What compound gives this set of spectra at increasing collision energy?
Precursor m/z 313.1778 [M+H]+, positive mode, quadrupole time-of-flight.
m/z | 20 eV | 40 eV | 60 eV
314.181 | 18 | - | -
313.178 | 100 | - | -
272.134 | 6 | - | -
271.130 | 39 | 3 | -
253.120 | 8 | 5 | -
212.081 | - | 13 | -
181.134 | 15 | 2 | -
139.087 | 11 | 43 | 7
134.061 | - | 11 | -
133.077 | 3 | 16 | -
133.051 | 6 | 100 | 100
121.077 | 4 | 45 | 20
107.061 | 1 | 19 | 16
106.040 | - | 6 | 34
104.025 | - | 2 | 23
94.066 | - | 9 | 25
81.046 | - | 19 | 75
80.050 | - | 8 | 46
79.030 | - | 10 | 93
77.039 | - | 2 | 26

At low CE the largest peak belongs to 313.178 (C16H21N6O+); by high CE, 133.051 (C6H5N4+) is largest.
Interpreted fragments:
271.130 C13H15N6O+; 181.134 C10H17N2O+; 139.087 C7H11N2O+; 134.061 C8H8NO+; 133.077 C8H9N2+; 133.051 C6H5N4+; 121.077 C7H9N2+; 107.061 C6H7N2+
Which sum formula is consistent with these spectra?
C16H20N6O
Top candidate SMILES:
CC(C)n1cc(C2CN(c3nccnc3C#N)CC2CO)cn1
